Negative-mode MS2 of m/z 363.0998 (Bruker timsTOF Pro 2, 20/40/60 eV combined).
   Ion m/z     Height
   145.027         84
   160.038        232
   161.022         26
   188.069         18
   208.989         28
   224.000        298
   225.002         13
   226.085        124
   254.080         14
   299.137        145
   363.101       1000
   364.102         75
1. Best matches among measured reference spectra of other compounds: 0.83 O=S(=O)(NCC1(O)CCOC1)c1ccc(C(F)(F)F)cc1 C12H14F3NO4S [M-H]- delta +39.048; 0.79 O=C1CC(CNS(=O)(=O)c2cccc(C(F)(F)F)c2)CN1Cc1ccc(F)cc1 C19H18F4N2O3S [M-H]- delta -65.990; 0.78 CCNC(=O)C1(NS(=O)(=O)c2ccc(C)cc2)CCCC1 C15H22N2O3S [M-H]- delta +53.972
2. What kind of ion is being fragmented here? [M-H]-
3. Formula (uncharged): C15H19F3N2O3S
4. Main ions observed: 224.000 C7H5F3NO2S-, 145.027 C7H4F3-
5. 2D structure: C1CCC(NS(=O)(=O)c2ccc(C(F)(F)F)cc2)(C(=O)NCC)C1
